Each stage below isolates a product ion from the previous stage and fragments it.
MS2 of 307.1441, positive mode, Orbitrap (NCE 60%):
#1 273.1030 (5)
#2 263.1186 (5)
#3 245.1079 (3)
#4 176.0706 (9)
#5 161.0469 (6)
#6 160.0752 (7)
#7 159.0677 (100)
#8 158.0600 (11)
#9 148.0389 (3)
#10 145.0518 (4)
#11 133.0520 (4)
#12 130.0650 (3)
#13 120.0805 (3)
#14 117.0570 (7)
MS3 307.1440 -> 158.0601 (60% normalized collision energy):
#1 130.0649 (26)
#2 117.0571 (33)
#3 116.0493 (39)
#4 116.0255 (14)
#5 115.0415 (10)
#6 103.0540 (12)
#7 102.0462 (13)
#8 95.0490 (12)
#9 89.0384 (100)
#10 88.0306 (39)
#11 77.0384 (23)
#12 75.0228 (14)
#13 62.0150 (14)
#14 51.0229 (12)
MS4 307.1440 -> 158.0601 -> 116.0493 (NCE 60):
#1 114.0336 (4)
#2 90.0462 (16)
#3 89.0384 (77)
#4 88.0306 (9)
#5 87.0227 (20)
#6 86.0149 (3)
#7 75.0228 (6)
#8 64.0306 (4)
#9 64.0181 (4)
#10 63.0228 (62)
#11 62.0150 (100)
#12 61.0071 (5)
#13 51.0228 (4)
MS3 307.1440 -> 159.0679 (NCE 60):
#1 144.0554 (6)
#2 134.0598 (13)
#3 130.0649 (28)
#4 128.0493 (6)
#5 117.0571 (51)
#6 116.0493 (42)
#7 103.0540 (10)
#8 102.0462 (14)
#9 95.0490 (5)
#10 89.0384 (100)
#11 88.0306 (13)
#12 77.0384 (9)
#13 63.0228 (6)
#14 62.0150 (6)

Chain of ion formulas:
C19H19N2O2+ -(C9H11NO)-> C10H8NO+ -(C2H2O)-> C8H6N+
C19H19N2O2+ -(C9H10NO)-> C10H9NO+
Fragmented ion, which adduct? [M+H]+. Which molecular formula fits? C19H18N2O2. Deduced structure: CCc1ccccc1NC(=O)c1ccnc2ccc(OC)cc12.
